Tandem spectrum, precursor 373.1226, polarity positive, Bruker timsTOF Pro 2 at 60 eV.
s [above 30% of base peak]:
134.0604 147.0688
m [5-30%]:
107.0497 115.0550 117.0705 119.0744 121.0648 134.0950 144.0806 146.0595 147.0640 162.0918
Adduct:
[M+H]+
Give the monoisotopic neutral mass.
372.1144
Deduce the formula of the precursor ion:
C19H21N2O4S+
Major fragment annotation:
147.0688 C9H9NO+, 134.0604 C8H8NO+, 117.0705 C9H9+, 115.0550 C9H7+, 107.0497 C7H7O+
Annotation, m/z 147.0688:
C9H9NO+
Which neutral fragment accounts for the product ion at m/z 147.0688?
C10H12NO3S
Candidate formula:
C19H20N2O4S
Calculate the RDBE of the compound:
11
Substructures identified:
lactam, aniline nitrogen, sulfonamide, benzene ring
SMILES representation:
Cc1ccc2c(c1)OC(C)CN2S(=O)(=O)c1ccc2c(c1)C(=O)NCC2
